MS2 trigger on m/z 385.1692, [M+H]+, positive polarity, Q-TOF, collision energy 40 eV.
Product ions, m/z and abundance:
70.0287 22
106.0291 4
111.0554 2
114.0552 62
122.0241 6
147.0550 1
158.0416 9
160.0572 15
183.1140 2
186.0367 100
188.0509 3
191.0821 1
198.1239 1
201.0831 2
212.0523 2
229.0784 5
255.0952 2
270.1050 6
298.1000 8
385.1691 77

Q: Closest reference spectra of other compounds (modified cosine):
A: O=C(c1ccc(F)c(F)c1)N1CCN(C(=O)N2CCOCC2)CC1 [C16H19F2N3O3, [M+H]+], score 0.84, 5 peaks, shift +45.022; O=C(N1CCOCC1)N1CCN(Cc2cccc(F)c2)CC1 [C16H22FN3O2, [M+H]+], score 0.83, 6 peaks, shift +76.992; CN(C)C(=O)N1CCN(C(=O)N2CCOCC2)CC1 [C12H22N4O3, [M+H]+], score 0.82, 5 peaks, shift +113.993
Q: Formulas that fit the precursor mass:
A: C12H25F5N4O2S (+0.2 ppm), C17H22F2N4O4 (+2.6 ppm), C22H22F2N2O2 (-7.8 ppm); 99 CHNOPSFCl formulas within 10 ppm
Q: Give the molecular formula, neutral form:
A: C17H22F2N4O4
Q: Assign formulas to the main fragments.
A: 186.0367 C8H6F2NO2+; 114.0552 C5H8NO2+; 70.0287 C3H4NO+
Q: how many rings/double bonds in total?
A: 8
Q: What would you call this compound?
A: 4-{4-[2-(2,2-difluoroethoxy)pyridine-4-carbonyl]piperazine-1-carbonyl}morpholine
Q: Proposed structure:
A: O=C(c1ccnc(OCC(F)F)c1)N1CCN(C(=O)N2CCOCC2)CC1
